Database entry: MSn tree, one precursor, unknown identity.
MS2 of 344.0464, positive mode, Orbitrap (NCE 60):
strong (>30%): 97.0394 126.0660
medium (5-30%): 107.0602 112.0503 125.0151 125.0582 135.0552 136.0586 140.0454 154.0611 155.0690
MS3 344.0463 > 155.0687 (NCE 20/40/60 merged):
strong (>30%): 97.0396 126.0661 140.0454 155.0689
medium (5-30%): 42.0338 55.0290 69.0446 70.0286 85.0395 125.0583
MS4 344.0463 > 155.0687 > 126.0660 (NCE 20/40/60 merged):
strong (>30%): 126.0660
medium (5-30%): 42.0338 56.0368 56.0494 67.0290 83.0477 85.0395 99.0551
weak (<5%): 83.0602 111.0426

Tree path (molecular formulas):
C13H15ClN3O4S+ -(C7H6ClO2S)-> C6H9N3O2+ -(CHO)-> C5H8N3O+
adduct	[M+H]+
formula	C13H14ClN3O4S
smiles	COc1ncc(NS(=O)(=O)Cc2cccc(Cl)c2)c(OC)n1
